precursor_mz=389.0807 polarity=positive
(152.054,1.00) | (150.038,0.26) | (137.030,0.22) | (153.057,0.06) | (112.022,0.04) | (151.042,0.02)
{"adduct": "[M+H]+", "neutral_mass": "388.0727", "candidate_formulas": "C16H18F2N2O3S2 (+1.9 ppm), C24H11F3O2 (+6.0 ppm), C11H22Cl2F3N2O3P (+9.5 ppm); 207 CHNOPSFCl formulas within 10 ppm", "formula": "C16H18F2N2O3S2", "smiles": "Cc1cnc(C(NS(=O)(=O)c2ccc(OCC(F)F)cc2)C2CC2)s1", "name": "N-[cyclopropyl(5-methyl-1,3-thiazol-2-yl)methyl]-4-(2,2-difluoroethoxy)benzene-1-sulfonamide", "instrument": "Bruker timsTOF Pro 2", "collision_energy": "stepped 20/40/60 eV", "ccs": "187.8"}
